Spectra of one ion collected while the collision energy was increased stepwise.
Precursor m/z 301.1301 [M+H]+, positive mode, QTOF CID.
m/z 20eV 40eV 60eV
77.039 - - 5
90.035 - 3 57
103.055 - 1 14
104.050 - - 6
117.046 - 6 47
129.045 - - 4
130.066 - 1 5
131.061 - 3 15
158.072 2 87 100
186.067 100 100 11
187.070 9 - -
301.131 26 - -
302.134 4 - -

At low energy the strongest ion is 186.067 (C10H8N3O+), but at high energy 158.072 (C9H8N3+) outgrows it.
1. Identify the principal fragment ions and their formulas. 186.067 C10H8N3O+; 158.072 C9H8N3+; 90.035 C6H4N+
2. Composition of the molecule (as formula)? C15H16N4O3
3. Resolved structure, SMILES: Cc1nnc(-c2ccc(C(=O)N3CCC(C(=O)O)C3)cc2)[nH]1
